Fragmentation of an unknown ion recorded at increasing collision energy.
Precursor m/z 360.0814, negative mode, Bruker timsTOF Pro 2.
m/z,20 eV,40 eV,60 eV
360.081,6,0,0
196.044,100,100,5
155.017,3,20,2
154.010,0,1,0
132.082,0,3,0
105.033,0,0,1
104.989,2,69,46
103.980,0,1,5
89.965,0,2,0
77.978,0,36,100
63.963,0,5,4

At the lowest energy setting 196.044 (C9H10NO2S-) is the base peak; at the highest, 77.978 (CH2O2S-) is.
What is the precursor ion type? [M-H]-. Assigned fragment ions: 196.044 C9H10NO2S-; 155.017 C7H7O2S-; 104.989 C2H3NO2S-; 77.978 CH2O2S-. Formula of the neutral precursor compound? C17H16FN3O3S. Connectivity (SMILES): CC(NS(=O)(=O)Cc1ccccc1)c1nc(-c2ccc(F)cc2)no1. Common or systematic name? N-{1-[3-(4-fluorophenyl)-1,2,4-oxadiazol-5-yl]ethyl}-1-phenylmethanesulfonamide.
